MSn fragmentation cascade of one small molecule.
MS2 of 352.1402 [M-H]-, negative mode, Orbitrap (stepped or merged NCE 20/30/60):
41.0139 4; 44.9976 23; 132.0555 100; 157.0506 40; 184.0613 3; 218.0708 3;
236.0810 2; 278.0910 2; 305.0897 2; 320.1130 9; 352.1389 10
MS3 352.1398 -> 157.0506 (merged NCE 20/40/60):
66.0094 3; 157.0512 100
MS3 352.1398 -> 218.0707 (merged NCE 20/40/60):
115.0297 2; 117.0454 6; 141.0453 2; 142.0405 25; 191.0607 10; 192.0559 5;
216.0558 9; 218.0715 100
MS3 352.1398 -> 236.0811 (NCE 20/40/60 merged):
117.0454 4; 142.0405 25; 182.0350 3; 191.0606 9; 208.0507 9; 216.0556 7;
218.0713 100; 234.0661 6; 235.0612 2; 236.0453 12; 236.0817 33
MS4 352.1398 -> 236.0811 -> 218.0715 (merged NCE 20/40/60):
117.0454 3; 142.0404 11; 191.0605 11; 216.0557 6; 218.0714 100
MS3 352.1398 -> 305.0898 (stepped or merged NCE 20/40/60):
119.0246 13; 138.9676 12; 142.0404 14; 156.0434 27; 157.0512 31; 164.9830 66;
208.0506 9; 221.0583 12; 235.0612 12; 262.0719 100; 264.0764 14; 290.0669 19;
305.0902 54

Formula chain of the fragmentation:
C18H18N5O3- -(C2H7O)-> C16H11N5O2-
FORMULA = C18H19N5O3
SMILES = COc1cc(OC)c(C2N=C(N)Nc3nc4ccccc4n32)cc1OC
